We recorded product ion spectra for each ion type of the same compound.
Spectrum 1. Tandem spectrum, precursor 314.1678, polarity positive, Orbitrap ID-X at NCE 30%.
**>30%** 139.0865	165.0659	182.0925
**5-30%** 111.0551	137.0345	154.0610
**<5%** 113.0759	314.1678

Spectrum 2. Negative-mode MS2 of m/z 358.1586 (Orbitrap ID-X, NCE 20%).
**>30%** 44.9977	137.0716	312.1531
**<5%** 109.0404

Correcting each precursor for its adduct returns 313.1605 from 314.1678 as [M+H]+, 313.1604 from 358.1586 as [M+HCOO]-.
Question: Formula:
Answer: C15H21F2N3O2
Question: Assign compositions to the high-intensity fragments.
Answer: from the [M+H]+ precursor, 182.0925 C8H12N3O2+, 165.0659 C8H9N2O2+, 139.0865 C7H11N2O+, 137.0345 C6H5N2O2+, 111.0551 C5H7N2O+
Question: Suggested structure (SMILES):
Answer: CCOc1cccc(NC(=O)NC2(C)CCC(F)(F)CC2)n1
